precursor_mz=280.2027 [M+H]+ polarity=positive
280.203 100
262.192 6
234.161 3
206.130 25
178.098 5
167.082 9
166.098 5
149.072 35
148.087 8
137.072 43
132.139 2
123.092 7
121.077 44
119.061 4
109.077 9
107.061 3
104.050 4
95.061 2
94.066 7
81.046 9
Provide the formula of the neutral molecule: C15H25N3O2. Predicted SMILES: CC(C)(C)C(CO)CNC(=O)C1CCc2cncn2C1. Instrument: Bruker timsTOF Pro 2. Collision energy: 40 eV. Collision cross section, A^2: 174.3.
